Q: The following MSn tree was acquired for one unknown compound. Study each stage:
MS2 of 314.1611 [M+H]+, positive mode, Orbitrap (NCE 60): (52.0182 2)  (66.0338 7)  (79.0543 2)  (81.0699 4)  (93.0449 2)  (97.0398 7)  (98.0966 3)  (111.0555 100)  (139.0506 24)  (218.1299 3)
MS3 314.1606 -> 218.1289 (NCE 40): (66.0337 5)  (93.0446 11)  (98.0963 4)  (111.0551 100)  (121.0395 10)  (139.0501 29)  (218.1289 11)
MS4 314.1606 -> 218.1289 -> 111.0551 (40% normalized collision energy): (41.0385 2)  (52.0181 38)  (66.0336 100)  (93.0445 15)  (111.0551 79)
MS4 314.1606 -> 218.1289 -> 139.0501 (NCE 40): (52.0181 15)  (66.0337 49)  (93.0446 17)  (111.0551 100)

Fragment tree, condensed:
C16H20N5O2+ -(C4H4N2O)-> C12H16N3O+ -(C7H9N)-> C5H7N2O+
{"formula": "C16H19N5O2", "smiles": "Cc1cnc(C(=O)N2CCC(COc3ncccn3)CC2)cn1"}
